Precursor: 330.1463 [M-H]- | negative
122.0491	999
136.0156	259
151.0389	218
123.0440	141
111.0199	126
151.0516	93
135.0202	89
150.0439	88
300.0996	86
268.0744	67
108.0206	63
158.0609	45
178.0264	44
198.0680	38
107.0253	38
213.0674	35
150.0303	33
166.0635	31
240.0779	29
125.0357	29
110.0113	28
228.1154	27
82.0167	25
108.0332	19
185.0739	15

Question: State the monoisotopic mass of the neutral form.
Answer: 331.1532
Question: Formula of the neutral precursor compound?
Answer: C17H21N3O4
Question: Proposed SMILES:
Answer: COc1cc(C)ccc1C(=O)NC(C)(C)c1ncc(OC)c(=O)[nH]1
Question: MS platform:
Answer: Bruker timsTOF Pro 2
Question: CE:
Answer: 60 eV
Question: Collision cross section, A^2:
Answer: 181.7
